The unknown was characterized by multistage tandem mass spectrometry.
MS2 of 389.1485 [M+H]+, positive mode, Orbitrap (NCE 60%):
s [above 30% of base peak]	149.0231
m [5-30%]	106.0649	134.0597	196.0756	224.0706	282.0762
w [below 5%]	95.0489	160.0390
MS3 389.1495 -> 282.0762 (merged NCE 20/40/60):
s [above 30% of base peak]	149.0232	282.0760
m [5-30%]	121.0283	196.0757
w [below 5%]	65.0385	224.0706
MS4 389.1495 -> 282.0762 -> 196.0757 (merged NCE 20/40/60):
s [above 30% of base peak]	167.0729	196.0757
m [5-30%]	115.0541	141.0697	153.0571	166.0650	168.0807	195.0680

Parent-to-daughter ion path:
C23H21N2O4+ -(C7H9N)-> C16H12NO4+ -(C3H2O3)-> C13H10NO+
1. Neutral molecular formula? C23H20N2O4
2. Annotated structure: Cc1ccc(C(=O)N(C)c2ccccc2)cc1NC(=O)c1ccc2c(c1)OCO2
